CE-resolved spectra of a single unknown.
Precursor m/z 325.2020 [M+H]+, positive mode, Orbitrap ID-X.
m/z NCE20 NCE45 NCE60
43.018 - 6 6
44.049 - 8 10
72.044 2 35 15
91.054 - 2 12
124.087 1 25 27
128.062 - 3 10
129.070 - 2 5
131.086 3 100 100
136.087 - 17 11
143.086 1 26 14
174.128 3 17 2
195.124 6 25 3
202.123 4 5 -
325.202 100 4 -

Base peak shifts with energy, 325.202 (C19H25N4O+) first, then 131.086 (C10H11+) at the top of the ramp.
Formula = C19H24N4O
Smiles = CN(C(=O)Cn1nnc2c1CCCC2)C1CCCc2ccccc21
